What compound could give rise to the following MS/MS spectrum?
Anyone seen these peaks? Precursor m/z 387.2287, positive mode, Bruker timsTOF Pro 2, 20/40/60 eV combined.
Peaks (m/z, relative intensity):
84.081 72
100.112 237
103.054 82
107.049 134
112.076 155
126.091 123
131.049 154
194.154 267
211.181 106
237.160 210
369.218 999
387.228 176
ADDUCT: [M+H]+
PRECURSOR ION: C22H31N2O4+
FRAGMENTS: 369.218 C22H29N2O3+; 237.160 C13H21N2O2+; 194.154 C12H20NO+; 131.049 C9H7O+; 126.091 C7H12NO+; 112.076 C6H10NO+; 107.049 C7H7O+; 100.112 C6H14N+
FORMULA: C22H30N2O4
SMILES: CC1CCCN(C(=O)C2CCN(C(=O)CC(C(=O)O)c3ccccc3)CC2)C1
